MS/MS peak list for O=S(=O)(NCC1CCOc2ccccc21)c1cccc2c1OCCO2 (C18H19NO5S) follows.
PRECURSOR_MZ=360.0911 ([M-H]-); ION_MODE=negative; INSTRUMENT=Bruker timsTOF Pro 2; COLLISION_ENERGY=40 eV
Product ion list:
STRONG (>30%):
133.066 [C9H9O-], 214.018 [C8H8NO4S-]
MEDIUM (5-30%):
122.025, 135.045 [C8H7O2-], 145.066 [C10H9O-], 169.992 [C6H4NO3S-], 188.002 [C6H6NO4S-], 196.008 [C8H6NO3S-], 199.007 [C8H7O4S-]
WEAK (<5%):
94.030, 108.022 [C6H4O2-]
CCS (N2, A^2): 184.3
